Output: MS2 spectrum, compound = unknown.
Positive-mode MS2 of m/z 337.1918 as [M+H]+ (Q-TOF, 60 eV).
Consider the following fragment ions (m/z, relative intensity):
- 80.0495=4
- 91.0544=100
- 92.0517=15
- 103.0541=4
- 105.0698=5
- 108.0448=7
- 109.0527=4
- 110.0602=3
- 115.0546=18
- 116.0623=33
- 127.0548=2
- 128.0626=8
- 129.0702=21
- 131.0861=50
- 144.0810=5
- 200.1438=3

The [M+H]+ assignment implies a neutral mass of 337.1918 - 1.0073 = 336.1845 Da.
Accurate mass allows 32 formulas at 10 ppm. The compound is C21H24N2O2 (+2.2 ppm, 11 rings plus double bonds).
Given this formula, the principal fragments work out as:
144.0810 C10H10N+, loss of C11H15NO2
131.0861 C10H11+, loss of C11H14N2O2
129.0702 C10H9+, loss of C11H16N2O2
128.0626 C10H8+, loss of C11H17N2O2
116.0623 C9H8+, loss of C12H17N2O2
115.0546 C9H7+, loss of C12H18N2O2
108.0448 C6H6NO+, loss of C15H19NO
105.0698 C8H9+, loss of C13H16N2O2
91.0544 C7H7+, loss of C14H18N2O2
Bond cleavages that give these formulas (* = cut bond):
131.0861 *C1(c2ccccc2C)CC1
129.0702 *C1(c2ccccc2C)CC1
116.0623 *c1ccccc1C1(*)CC1
115.0546 *c1ccccc1C1(*)CC1
Compound: Cc1ccccc1C1(C(=O)N2CCC(OCc3ccncc3)C2)CC1; Formula: C21H24N2O2
